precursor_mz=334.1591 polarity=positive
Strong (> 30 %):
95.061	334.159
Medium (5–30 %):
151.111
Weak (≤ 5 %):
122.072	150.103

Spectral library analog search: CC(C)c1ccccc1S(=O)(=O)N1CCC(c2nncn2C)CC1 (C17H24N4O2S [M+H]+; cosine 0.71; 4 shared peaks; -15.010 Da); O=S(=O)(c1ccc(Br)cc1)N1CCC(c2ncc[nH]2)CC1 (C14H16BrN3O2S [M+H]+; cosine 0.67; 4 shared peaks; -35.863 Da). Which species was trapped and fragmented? [M+H]+. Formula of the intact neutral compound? C17H23N3O2S. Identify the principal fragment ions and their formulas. 150.103 C8H12N3+, 95.061 C5H7N2+. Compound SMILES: Cc1cc(C)c(S(=O)(=O)N(Cc2nccn2C)C2CC2)c(C)c1. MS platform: Bruker timsTOF Pro 2. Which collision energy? 20 eV. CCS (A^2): 175.4.
